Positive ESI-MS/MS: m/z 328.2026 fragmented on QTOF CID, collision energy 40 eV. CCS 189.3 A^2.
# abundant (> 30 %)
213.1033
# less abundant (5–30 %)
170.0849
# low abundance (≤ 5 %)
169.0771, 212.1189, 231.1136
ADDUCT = [M+H]+
FORMULA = C19H25N3O2
PRECURSOR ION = C19H26N3O2+
FRAGMENTS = 213.1033 C13H13N2O+; 212.1189 C13H14N3+; 170.0849 C11H10N2+
SMILES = Cc1cc(C)cc(-n2nc(C(=O)NCC3CCCOC3)cc2C)c1
